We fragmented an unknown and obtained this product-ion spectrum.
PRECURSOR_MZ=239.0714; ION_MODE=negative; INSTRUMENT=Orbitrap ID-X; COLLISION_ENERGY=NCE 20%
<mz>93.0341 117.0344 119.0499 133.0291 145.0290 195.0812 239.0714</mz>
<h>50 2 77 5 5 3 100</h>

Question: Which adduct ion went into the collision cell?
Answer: [M-H]-
Question: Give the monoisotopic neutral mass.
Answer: 240.0786
Question: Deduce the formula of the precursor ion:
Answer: C15H11O3-
Question: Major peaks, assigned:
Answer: 195.0812 C14H11O-; 145.0290 C9H5O2-; 133.0291 C8H5O2-; 119.0499 C8H7O-; 93.0341 C6H5O-
Question: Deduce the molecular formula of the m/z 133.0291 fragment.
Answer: C8H5O2-
Question: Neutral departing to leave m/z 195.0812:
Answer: CO2
Question: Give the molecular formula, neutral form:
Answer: C15H12O3
Question: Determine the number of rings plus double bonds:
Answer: 10
Question: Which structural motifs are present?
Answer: ketone, alcohol, benzene ring
Question: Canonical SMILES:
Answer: O=C1CC(O)(c2ccccc2)Oc2ccccc21
Question: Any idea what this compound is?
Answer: 2-hydroxyflavanone
